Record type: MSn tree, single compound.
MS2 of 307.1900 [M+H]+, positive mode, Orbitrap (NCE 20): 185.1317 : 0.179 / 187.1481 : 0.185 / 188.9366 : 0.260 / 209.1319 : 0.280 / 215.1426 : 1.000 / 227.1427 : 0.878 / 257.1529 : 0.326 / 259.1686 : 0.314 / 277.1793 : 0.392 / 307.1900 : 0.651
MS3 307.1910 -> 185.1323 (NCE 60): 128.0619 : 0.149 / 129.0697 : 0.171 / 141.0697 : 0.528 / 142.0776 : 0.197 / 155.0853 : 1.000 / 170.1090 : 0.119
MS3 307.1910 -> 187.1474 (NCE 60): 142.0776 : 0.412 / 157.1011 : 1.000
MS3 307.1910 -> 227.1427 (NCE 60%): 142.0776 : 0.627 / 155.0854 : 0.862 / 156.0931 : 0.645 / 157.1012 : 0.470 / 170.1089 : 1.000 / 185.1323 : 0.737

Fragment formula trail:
C18H27O4+ -(C4H10O4)-> C14H17+
C18H27O4+ -(C4H8O4)-> C14H19+
C18H27O4+ -(C2H8O3)-> C16H19O+
Formula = C18H26O4
Smiles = C12CCCC3C(C)(CCC(=O)OC)C(C)=CC(=O)C13COC2
